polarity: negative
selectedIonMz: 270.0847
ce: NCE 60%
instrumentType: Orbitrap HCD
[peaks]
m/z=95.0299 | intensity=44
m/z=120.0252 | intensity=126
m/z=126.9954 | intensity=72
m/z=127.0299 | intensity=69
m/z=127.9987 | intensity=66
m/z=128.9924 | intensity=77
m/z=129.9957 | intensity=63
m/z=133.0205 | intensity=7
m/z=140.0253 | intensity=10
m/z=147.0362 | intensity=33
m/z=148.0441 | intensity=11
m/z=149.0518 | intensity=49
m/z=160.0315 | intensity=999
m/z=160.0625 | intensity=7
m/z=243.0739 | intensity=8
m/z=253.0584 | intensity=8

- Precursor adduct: [M-H]-
- Give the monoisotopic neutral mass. 271.0921
- Precursor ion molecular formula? C15H10F2N3-
- Composition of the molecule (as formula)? C15H11F2N3
- Calculate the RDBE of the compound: 11
- What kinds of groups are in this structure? aniline nitrogen, benzene ring, pyrimidine, aryl fluoride
- Any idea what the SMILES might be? Fc1ccc(CNc2ncnc3ccc(F)cc23)cc1
- Structure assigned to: Spautin-1
